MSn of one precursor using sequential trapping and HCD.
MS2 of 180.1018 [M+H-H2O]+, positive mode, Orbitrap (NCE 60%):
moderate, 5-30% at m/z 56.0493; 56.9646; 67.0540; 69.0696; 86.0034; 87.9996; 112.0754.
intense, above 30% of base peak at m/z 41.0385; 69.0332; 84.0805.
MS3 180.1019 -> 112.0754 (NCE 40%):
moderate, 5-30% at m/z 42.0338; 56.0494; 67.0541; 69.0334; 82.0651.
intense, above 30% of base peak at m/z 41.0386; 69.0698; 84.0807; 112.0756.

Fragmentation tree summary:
C10H14NO2+ -(C4H4O)-> C6H10NO+
FORMULA	C10H15NO3
SMILES	O=C(O)C1CCCN(C(=O)C2CC2)C1
